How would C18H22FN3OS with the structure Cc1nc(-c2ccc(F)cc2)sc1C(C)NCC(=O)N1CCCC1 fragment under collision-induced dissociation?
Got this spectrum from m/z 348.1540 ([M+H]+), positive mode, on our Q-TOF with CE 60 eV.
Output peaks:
220.060;0.12 <C12H11FNS+>
196.053;0.06 <C8H10N3OS+>
196.039;0.05
195.043;0.09
194.044;1.00 <C10H9FNS+>
155.116;0.05 <C8H15N2O+>
150.071;0.06
124.041;0.05
122.041;0.68
99.027;0.23
95.028;0.10 <C6H4F+>
84.080;0.19 <C5H10N+>
73.010;0.30
72.081;0.20 <C4H10N+>
70.064;0.10 <C4H8N+>
65.038;0.12
